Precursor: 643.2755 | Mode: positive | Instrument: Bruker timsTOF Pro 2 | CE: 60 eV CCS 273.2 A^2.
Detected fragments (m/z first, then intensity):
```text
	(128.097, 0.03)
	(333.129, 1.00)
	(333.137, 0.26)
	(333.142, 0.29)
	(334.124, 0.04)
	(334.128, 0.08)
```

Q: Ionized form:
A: [2M+Na]+
Q: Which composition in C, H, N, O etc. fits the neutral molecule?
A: C17H18N4O2
Q: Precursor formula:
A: C34H36N8NaO4+
Q: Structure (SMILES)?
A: Cc1oc(C#N)cc1C(=O)Nc1ncc2c(n1)CCC(C)(C)C2
